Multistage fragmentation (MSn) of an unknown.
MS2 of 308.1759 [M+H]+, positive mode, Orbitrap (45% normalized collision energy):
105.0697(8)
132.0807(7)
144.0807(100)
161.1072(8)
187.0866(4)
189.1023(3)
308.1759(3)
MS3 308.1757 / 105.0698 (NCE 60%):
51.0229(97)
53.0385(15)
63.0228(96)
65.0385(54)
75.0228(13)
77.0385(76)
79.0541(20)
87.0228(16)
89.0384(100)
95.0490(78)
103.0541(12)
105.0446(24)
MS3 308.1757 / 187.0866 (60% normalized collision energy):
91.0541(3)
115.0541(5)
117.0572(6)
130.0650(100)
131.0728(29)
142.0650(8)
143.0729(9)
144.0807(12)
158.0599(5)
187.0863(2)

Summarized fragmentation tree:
C19H22N3O+, minus C11H13N3O gives C8H9+
C19H22N3O+, minus C8H11N gives C11H11N2O+
Q: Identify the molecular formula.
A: C19H21N3O
Q: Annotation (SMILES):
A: CC(NC(=O)N1CCC2Cc3ncccc3C21)c1ccccc1
